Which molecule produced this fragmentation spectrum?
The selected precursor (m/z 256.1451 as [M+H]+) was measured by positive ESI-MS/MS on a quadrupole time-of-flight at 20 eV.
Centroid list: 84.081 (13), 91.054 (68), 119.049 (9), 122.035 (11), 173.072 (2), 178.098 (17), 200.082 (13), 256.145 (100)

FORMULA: C15H17N3O
SMILES: CC(C)CNc1oc(Cc2ccccc2)nc1C#N
NAME: 2-benzyl-5-[(2-methylpropyl)amino]-1,3-oxazole-4-carbonitrile
